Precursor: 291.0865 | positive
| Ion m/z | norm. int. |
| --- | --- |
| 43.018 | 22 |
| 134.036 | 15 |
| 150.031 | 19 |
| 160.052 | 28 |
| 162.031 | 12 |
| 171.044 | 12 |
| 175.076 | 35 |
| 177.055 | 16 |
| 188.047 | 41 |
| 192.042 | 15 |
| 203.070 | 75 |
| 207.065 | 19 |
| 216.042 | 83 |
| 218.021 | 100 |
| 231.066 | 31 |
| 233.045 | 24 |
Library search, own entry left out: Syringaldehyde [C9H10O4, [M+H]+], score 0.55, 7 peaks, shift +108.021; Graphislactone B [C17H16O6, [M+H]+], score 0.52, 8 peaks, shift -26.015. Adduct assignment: [M+H]+. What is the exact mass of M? 290.0790. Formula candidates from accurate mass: C15H14O6 (+0.6 ppm), C8H20ClN2O5P (-2.1 ppm), C9H15FN6S2 (+3.0 ppm), C8H11F5N4O2 (-3.4 ppm); 26 CHNOPSFCl formulas within 5 ppm. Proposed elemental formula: C15H14O6. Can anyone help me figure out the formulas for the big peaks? 233.045 C12H9O5+, 231.066 C13H11O4+, 218.021 C11H6O5+, 216.042 C12H8O4+, 203.070 C12H11O3+, 188.047 C11H8O3+, 175.076 C11H11O2+, 160.052 C10H8O2+. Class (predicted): Organoheterocyclic compounds > Naphthopyrans > Naphthopyranones. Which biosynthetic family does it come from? Polyketides; Naphthalenes. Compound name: O8-Demethylfonsecin B. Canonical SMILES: COc1cc(O)cc2cc3c(c(O)c12)C(=O)CC(C)(O)O3. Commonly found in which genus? Aspergillus. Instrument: Orbitrap ID-X. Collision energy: 60% (normalized).
